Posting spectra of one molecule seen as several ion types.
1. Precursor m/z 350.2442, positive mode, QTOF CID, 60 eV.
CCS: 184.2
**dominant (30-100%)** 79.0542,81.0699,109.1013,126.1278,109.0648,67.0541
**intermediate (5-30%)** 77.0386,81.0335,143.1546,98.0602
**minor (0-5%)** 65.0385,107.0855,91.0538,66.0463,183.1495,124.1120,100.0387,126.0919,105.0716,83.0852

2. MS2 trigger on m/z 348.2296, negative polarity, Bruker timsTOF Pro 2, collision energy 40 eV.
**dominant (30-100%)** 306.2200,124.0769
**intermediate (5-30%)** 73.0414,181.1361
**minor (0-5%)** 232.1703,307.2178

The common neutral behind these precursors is 349.2369 from 350.2442 as [M+H]+; 349.2369 from 348.2296 as [M-H]-.
1. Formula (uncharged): C19H31N3O3
2. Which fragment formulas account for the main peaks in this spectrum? from the [M-H]- precursor, 306.2200 C17H28N3O2-; 232.1703 C15H22NO-; 181.1361 C10H17N2O-; 124.0769 C7H10NO-; 73.0414 C2H5N2O-
3. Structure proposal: C1C(C(=O)NCC2CCC(CNC(=O)CNC(C)=O)CC2)C12CCC2
